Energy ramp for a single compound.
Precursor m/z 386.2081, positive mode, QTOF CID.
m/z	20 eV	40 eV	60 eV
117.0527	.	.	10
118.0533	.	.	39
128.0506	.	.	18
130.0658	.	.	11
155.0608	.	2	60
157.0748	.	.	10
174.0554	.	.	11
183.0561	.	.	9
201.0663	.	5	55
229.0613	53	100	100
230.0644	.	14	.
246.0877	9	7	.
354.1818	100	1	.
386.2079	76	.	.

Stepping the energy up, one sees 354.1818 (C20H24N3O3+) lose its lead to 229.0613 (C12H9N2O3+).
By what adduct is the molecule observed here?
[M+H]+
Determine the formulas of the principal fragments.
354.1818 C20H24N3O3+, 229.0613 C12H9N2O3+, 201.0663 C11H9N2O2+, 155.0608 C10H7N2+
Candidate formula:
C21H27N3O4
Enter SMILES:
c1nn(-c2ccc(C(=O)NCC3(CCOC)CCCC3)cc2)c(C)c1C(=O)O
